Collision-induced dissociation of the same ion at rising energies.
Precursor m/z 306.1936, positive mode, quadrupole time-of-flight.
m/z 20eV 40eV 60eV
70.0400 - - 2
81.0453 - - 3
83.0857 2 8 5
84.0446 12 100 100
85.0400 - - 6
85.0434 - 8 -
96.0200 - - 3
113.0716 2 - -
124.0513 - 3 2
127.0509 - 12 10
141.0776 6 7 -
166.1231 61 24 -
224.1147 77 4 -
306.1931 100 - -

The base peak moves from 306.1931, C15H24N5O2+, at the lowest energy to 84.0446, C4H6NO+, at the highest.
Adduct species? [M+H]+
Key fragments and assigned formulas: 224.1147 C9H14N5O2+; 166.1231 C10H16NO+; 127.0509 C5H7N2O2+; 84.0446 C4H6NO+
What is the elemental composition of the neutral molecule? C15H23N5O2
Suggested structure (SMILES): CCn1nncc1C(=O)NC1CC(=O)N(C2CCCCC2)C1
